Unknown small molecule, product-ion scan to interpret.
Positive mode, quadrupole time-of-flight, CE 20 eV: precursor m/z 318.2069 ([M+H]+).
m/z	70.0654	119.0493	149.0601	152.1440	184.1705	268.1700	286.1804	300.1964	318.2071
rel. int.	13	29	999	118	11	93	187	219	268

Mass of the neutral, [M+H]+ basis: 318.2069 - 1.0073 = 317.1996 Da
13 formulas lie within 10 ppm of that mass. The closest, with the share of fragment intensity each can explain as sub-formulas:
C19H27NO3 +1.7 ppm, 94%
C9H25F2N7O3 +2.9 ppm, 24%
C14H28ClN5O +4.4 ppm, 93%
Equal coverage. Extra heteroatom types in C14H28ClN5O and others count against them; C19H27NO3 stands (+1.7 ppm, RDBE 7).
Here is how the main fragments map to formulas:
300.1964 C19H26NO2+, loss of water (H2O)
286.1804 C18H24NO2+, loss of methanol (CH4O)
268.1700 C18H22NO+, loss of CH6O2
152.1440 C10H18N+, loss of C9H10O3
149.0601 C9H9O2+, loss of C10H19NO
Fragment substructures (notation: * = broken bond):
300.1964 *C1CCCCC1C1CCCN1C(=O)c1ccccc1COC
286.1804 *Cc1ccccc1C(=O)N1CCCC1C1CCCCC1O
268.1700 *Cc1ccccc1C(=O)N1CCCC1C1CCCCC1*
152.1440 *C1CCCCC1C1CCCN1*
Formula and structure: C19H27NO3; COCc1ccccc1C(=O)N1CCCC1C1CCCCC1O
